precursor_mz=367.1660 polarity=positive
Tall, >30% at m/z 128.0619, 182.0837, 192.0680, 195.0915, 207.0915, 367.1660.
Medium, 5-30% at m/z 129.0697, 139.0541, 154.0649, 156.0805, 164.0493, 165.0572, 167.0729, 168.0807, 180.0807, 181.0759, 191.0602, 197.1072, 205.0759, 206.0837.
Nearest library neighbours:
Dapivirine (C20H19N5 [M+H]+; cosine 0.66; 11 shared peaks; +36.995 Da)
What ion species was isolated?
[M+H]+
Monoisotopic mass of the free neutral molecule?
366.1593
So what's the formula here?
C22H18N6
Likely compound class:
Benzenoids > Benzene and substituted derivatives > Benzonitriles
Please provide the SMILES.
Cc1cc(C=CC#N)cc(C)c1Nc1ccnc(Nc2ccc(C#N)cc2)n1
What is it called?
Rilpivirine
Which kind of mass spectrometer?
Orbitrap ID-X, MSn scans merged into one pseudo-MS2
Energy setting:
merged NCE 20/40/60
